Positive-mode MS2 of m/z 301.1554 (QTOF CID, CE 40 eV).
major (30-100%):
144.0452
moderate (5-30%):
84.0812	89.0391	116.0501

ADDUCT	[M+H]+
NEUTRAL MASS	300.1474
PRECURSOR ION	C17H21N2O3+
FRAGMENTS	144.0452 C9H6NO+; 116.0501 C8H6N+; 84.0812 C5H10N+
FORMULA	C17H20N2O3
RDBE	9
SMILES	c1cccc2[nH]c(C(=O)NC3(C(=O)OCC)CCCC3)cc12
